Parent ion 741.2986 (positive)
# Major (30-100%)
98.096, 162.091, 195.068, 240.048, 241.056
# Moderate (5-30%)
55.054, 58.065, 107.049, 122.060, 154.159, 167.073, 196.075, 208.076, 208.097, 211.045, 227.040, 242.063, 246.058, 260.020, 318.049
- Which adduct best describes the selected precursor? [M+H]+
- Which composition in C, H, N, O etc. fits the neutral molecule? C37H48N4O8S2
- Give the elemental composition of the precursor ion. C37H49N4O8S2+
- To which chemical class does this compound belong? Carboxylic acids and derivatives / Amino acids, peptides, and analogues
- Structural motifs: carboxylic acid; amide; phenol; aniline nitrogen; sulfonamide; thioether; benzene ring
- Tentative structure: CCCCC1(CCCC)CN(c2ccccc2)c2cc(SC)c(OCC(=O)NC(C(=O)NC(CC)C(=O)O)c3ccc(O)cc3)cc2S(=O)(=O)N1
- Which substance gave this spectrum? Odevixibat
- Instrument: Orbitrap ID-X
- Collision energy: NCE 60%
